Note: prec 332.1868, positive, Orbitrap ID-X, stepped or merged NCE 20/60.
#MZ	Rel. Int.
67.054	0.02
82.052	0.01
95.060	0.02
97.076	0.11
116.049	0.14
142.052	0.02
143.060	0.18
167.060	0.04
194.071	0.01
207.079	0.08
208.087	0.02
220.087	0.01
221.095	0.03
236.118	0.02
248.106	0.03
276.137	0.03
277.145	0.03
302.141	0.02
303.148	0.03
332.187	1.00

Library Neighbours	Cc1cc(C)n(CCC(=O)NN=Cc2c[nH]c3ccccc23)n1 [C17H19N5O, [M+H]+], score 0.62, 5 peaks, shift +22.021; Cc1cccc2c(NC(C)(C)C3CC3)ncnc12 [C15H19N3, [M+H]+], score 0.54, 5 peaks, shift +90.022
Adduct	[M+H]+
Candidate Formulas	C20H21N5 (-0.5 ppm), C17H30FNS2 (-2.6 ppm), C13H27F2NO6 (-3.4 ppm), C9H23F2N7O4 (+4.7 ppm), C9H24ClF2N9 (-4.8 ppm); 15 CHNOPSFCl formulas within 5 ppm
Formula	C20H21N5
Fragments	207.079 C13H9N3+, 143.060 C9H7N2+, 97.076 C5H9N2+
Smiles	c1c(CCC)nc2c(-c3ccccc3)cnn2c1-n1ccnc1CC
